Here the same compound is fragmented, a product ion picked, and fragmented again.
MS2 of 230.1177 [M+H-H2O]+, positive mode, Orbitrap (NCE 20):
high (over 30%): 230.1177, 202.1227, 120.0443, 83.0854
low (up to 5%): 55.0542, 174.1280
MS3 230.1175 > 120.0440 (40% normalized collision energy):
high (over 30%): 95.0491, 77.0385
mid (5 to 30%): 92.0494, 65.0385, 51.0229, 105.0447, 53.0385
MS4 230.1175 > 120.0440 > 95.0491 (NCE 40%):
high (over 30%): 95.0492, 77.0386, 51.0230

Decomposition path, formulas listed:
C14H16NO2+ -(C7H10O)-> C7H6NO+
Formula: C14H17NO3
Smiles: c1ccccc1NC(=O)C1CCCCC1C(=O)O
